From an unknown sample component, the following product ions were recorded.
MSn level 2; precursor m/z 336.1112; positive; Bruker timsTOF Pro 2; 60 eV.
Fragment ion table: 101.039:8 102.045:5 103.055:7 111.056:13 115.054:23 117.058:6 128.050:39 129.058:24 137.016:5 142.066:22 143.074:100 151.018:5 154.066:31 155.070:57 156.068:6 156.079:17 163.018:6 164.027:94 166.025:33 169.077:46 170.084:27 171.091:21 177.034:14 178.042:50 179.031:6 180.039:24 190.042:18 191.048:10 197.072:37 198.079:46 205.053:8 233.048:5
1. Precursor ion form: [M+H]+
2. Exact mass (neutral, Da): 335.1037
3. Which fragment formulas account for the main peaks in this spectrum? 178.042 C10H9ClN+; 170.084 C11H10N2+; 169.077 C11H9N2+; 164.027 C9H7ClN+; 154.066 C11H8N+; 143.074 C10H9N+; 129.058 C9H7N+; 128.050 C9H6N+
4. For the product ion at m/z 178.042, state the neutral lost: C6H10N2O3
5. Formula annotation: C16H18ClN3O3
6. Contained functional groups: carboxylic acid, urea, benzene ring, indole, aryl chloride
7. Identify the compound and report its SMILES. CC(CNC(=O)N1CCn2c(cc3ccc(Cl)cc32)C1)C(=O)O
8. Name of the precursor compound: 3-({7-chloro-1H,2H,3H,4H-pyrazino[1,2-a]indole-2-carbonyl}amino)-2-methylpropanoic acid
